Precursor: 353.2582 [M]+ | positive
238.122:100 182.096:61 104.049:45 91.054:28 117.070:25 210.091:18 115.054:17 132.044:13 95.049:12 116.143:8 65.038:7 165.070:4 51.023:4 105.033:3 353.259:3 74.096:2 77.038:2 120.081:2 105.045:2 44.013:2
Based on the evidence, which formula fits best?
C23H33N2O+
Annotated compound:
isopropamide
Please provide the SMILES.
CC(C)[N+](C)(CCC(C(N)=O)(c1ccccc1)c1ccccc1)C(C)C
Instrument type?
Orbitrap ID-X, MSn scans merged into one pseudo-MS2
Collision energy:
NCE 20/30/40/60 merged
